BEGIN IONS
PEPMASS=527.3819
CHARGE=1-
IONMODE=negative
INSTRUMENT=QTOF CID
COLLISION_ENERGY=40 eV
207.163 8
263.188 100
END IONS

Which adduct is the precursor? [2M-H]-. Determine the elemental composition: C14H24N4O. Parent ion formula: C28H47N8O2-. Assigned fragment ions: 263.188 C14H23N4O-; 207.163 C11H19N4-. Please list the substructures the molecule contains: amide; piperidine. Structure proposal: CCC(=O)N1CCC(Cc2n[nH]c(C(C)C)n2)CC1.
